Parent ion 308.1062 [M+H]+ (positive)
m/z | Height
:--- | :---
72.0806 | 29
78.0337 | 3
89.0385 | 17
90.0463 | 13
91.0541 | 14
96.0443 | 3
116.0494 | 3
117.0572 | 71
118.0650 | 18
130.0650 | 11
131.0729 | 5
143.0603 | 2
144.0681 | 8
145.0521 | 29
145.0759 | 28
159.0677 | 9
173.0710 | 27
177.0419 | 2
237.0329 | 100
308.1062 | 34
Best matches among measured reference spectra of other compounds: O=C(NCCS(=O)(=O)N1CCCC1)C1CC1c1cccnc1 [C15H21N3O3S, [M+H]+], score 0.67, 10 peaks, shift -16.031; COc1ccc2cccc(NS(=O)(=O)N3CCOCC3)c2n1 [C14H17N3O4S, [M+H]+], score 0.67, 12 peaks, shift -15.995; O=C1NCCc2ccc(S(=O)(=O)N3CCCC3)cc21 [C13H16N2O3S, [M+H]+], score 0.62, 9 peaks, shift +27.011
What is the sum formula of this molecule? C14H17N3O3S
Composition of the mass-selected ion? C14H18N3O3S+
Major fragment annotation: 237.0329 C10H9N2O3S+, 173.0710 C10H9N2O+, 145.0759 C9H9N2+, 145.0521 C9H7NO+, 130.0650 C9H8N+, 118.0650 C8H8N+, 117.0572 C8H7N+, 72.0806 C4H10N+
Structure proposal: O=S(=O)(NCc1ccc(-c2ccco2)nc1)N1CCCC1
Instrument: Orbitrap ID-X, MSn scans merged into one pseudo-MS2
CE: NCE 20/30/40/60 merged
